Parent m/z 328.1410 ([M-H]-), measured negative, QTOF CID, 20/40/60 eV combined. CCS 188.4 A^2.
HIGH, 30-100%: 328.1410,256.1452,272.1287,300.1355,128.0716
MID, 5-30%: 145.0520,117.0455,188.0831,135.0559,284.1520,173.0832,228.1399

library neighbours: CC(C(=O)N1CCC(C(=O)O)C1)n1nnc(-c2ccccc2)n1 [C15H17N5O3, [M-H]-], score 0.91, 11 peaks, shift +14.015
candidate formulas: C16H19N5O3 (-1.6 ppm), C13H28FNO3S2 (-3.6 ppm), C10H24ClN5O5 (+5.1 ppm), C13H29Cl2N3S (+7.1 ppm), C10H25FN5O2PS (+9.8 ppm); 40 CHNOPSFCl formulas within 10 ppm
formula: C16H19N5O3
fragments: 284.1520 C15H18N5O-; 145.0520 C7H5N4-; 128.0716 C6H10NO2-
smiles: CC(C(=O)N1CCC(C)(C(=O)O)C1)n1nnc(-c2ccccc2)n1
name: 3-methyl-1-[2-(5-phenyl-2H-1,2,3,4-tetrazol-2-yl)propanoyl]pyrrolidine-3-carboxylic acid
